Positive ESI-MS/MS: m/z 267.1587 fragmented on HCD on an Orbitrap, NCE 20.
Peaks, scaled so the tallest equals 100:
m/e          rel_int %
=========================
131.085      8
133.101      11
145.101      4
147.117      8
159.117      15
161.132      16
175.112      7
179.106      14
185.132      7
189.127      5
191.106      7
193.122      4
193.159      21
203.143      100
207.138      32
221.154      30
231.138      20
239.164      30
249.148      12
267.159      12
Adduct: [M+H]+
Formula: C15H22O4
Smiles: O1C2OC(=O)C(C)C3CCC(C)C4CCC1(C)OC243
Name: Deoxyartemisinin
Reported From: Artemisia annua, Artemisia carvifolia and 1 more
